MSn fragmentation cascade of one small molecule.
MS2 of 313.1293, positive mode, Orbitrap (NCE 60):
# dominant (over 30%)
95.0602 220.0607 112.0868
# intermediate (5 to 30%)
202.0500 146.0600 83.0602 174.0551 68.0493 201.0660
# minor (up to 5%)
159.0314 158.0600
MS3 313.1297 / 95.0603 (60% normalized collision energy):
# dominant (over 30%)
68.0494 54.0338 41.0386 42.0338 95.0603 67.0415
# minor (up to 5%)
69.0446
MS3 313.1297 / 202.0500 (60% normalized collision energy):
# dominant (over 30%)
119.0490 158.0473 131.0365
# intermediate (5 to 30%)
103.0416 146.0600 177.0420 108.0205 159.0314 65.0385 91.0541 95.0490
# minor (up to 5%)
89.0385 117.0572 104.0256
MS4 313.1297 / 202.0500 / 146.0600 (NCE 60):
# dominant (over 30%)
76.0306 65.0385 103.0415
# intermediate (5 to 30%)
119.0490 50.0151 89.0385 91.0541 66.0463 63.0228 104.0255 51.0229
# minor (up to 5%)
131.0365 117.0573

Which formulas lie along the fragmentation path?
C16H17N4O3+, minus C11H10N2O3 gives C5H7N2+
C16H17N4O3+, minus C5H9N3 gives C11H8NO3+, minus C2O2 gives C9H8NO+
{"adduct": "[M+H]+", "formula": "C16H16N4O3", "smiles": "COc1ccc2c(=O)c(C(=O)NCCc3cnc[nH]3)c[nH]c2c1"}
